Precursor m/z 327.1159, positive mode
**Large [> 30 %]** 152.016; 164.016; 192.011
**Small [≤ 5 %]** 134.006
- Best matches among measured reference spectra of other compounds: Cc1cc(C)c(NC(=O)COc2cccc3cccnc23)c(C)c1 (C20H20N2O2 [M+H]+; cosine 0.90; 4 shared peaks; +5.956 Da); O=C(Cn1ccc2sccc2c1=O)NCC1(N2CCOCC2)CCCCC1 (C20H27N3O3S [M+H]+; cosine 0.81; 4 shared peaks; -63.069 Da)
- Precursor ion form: [M+H]+
- Best-fit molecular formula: C18H18N2O2S
- Precursor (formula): C18H19N2O2S+
- Assigned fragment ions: 192.011 C9H6NO2S+, 164.016 C8H6NOS+, 152.016 C7H6NOS+
- Identify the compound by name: 2-{4-OXO-4H,5H-THIENO[3,2-C]PYRIDIN-5-YL}-N-[3-(PROPAN-2-YL)PHENYL]ACETAMIDE
- Predicted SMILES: CC(C)c1cccc(NC(=O)Cn2ccc3sccc3c2=O)c1
- Instrument: Orbitrap ID-X
- Collision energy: NCE 15/20/60 merged
